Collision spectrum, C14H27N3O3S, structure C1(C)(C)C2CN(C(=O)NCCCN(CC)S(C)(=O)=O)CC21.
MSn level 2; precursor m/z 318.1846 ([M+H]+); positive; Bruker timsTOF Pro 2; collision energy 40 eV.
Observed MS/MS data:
```text
[69.034 18.7]
[81.034 24.5]
[81.070 22.5]
[93.070 23.5]
[95.086 87.5]
[96.044 20.3]
[96.083 18.8]
[109.065 33.1]
[110.097 10.8]
[113.071 82.3]
[129.103 100.0]
[136.043 95.5]
[138.092 32.7]
[164.075 22.2]
[195.150 26.1]
[207.080 13.4]
```
Collision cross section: 173.1
